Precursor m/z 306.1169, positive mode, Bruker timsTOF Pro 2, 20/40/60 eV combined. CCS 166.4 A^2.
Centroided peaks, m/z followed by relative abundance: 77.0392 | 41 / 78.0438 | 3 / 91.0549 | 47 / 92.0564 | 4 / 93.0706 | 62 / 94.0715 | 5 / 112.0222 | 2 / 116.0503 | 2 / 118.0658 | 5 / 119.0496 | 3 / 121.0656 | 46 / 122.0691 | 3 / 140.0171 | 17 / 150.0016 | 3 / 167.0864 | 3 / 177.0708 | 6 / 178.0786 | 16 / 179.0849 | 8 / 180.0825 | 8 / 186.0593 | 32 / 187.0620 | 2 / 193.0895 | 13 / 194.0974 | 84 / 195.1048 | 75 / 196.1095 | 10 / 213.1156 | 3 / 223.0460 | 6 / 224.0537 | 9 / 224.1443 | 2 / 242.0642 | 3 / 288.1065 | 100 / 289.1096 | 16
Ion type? [M+H]+
What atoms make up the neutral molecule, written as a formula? C16H19NO3S
Give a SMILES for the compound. CCS(=O)(=O)c1ccccc1NCc1ccccc1CO
Name: [2-({[2-(ethanesulfonyl)phenyl]amino}methyl)phenyl]methanol
